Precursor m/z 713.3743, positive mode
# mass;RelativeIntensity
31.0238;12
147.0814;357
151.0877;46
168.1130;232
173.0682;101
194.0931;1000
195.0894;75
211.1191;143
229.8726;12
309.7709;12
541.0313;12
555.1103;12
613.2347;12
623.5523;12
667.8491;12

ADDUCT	[2M+H]+
NEUTRAL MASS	356.1848
FORMULA	C19H24N4O3
RDBE	10
SMILES	COc1cccc2c1CCC2NC(=O)N1CCC(c2nc(C)no2)CC1
INSTRUMENT	Bruker timsTOF Pro 2
COLLISION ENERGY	60 eV
